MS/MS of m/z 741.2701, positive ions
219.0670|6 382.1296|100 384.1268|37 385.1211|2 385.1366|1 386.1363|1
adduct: [2M+Na]+
neutral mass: 359.1401
formula: C19H22ClN3O2
instrument: Bruker timsTOF Pro 2
collision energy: 60 eV
ccs: 266.1
